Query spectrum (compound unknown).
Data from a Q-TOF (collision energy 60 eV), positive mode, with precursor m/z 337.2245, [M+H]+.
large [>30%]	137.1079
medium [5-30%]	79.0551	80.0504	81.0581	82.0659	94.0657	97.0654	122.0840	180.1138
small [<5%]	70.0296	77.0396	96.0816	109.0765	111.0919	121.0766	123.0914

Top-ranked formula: C17H28N4O3. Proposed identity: N-[2-(1,3,5-trimethyl-1H-pyrazol-4-yl)ethyl]-1,8-dioxa-4-azaspiro[5.5]undecane-4-carboxamide. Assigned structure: Cc1nn(C)c(C)c1CCNC(=O)N1CCOC2(CCCOC2)C1.
